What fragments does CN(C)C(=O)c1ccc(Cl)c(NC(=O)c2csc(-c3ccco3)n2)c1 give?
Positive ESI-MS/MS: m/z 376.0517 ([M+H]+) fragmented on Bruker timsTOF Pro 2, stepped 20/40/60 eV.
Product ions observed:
intense (30-100%): m/z 106.030 177.997 [C8H4NO2S+]
moderate (5-30%): m/z 150.002 [C7H4NOS+] 330.995 [C15H8ClN2O3S+] 376.053 [C17H15ClN3O3S+]
faint (0-5%): m/z 295.018
Ion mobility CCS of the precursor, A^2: 189.5
